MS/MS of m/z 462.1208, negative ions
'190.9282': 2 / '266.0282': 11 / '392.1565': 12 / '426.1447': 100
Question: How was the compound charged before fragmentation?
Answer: [M+Cl]-
Question: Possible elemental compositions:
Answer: C16H20F3N9S (-0.1 ppm), C18H23F6N3S (-0.7 ppm), C18H26N3O7P (+1.3 ppm), C15H19F2N9O4 (-3.3 ppm), C17H28ClF6NS (-5.0 ppm); 86 CHNOPSFCl formulas within 5 ppm
Question: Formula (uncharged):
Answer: C18H23F6N3S
Question: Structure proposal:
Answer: CN(C)C1CCCCC1NC(=S)NCc1cc(C(F)(F)F)cc(C(F)(F)F)c1
Question: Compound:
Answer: 1-(3,5-Bis(trifluoromethyl)benzyl)-3-((1S,2S)-2-(dimethylamino)cyclohexyl)thiourea
Question: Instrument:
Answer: Orbitrap ID-X
Question: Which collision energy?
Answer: 30% (normalized)
